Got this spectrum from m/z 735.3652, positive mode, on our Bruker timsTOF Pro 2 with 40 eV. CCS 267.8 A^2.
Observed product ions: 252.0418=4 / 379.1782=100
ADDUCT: [2M+Na]+
NEUTRAL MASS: 356.1882
FORMULA: C16H28N4O3S
SMILES: C1CCCCCCC1NC(=O)CS(=O)(=O)c1nnc(C(C)C)n1C
